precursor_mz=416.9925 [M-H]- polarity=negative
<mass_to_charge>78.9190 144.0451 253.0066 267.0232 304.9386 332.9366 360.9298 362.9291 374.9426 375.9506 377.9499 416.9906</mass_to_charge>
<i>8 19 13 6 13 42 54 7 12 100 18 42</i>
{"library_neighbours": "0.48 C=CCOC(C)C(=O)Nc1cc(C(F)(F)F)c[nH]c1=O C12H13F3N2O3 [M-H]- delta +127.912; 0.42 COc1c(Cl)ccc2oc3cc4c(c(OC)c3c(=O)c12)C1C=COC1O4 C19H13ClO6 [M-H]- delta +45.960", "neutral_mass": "417.9987", "formula": "C18H15BrN2O3S", "fragments": "375.9506 C15H9BrN2O3S-; 360.9298 C14H6BrN2O3S-; 78.9190 Br-", "diagnostic_ions": "78.9190 = bromide", "smiles": "c1(C=Cc2ccc(OCC=C)c(OC)c2)nc2sc(Br)cc2c(=O)[nH]1", "name": "6-bromo-2-{2-[3-methoxy-4-(prop-2-en-1-yloxy)phenyl]ethenyl}-3H,4H-thieno[2,3-d]pyrimidin-4-one", "instrument": "Bruker timsTOF Pro 2", "collision_energy": "20/40/60 eV combined", "ccs": "189.8"}
